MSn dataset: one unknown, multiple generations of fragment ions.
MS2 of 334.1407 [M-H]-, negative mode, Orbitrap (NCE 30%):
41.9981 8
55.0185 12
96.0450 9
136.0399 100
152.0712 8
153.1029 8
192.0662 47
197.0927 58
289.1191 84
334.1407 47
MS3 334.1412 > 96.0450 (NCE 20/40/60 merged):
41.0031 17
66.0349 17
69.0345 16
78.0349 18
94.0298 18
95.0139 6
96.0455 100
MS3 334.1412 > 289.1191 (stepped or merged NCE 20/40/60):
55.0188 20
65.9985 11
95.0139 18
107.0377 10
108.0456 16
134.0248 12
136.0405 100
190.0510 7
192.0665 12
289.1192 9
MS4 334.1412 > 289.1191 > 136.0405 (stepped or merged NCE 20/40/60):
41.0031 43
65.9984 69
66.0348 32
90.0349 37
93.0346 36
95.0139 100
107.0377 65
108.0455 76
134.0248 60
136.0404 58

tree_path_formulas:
C16H20N3O5- -(C11H14N2O4)-> C5H6NO-
C16H20N3O5- -(CH3NO)-> C15H17N2O4- -(C8H11NO2)-> C7H6NO2-
Question: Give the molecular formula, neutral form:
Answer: C16H21N3O5
Question: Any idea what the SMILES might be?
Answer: CC(C(=O)Nc1ccc2c(c1)OCO2)N1CCCC(O)(C(N)=O)C1
